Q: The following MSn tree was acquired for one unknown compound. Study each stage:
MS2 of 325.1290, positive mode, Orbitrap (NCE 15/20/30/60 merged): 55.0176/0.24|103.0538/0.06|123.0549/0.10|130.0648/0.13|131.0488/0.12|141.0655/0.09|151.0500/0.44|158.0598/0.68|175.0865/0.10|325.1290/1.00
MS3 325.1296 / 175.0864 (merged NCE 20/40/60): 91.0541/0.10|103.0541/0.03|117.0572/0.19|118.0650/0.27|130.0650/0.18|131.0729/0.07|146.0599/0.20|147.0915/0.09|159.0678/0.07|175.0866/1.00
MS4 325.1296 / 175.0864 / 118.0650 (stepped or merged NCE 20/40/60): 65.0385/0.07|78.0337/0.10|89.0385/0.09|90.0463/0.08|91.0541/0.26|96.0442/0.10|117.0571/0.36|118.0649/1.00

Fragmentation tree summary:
C17H17N4O3+, minus C7H6N2O2 gives C10H11N2O+, minus C2H3NO gives C8H8N+
{"adduct": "[M+H]+", "formula": "C17H16N4O3", "smiles": "Cc1cc(=O)n(CC(=O)NCc2ccc(-c3ccoc3)nc2)cn1"}
